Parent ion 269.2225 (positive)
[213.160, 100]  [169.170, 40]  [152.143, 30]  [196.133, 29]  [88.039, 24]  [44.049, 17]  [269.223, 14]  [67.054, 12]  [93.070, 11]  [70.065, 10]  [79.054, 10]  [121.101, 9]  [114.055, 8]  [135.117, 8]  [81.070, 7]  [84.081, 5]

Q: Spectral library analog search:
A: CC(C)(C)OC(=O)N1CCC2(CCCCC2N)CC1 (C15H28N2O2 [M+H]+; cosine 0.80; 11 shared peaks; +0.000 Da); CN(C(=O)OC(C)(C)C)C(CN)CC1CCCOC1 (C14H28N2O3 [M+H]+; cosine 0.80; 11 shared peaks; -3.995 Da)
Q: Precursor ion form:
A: [M+H]+
Q: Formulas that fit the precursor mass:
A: C15H28N2O2 (+0.5 ppm)
Q: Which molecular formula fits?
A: C15H28N2O2
Q: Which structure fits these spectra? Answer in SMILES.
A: CC(C)(C)OC(=O)N1CCCC2(CCCC(N)C2)C1
Q: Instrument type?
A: Orbitrap ID-X, MSn scans merged into one pseudo-MS2
Q: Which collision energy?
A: stepped or merged NCE 15/20/40/60
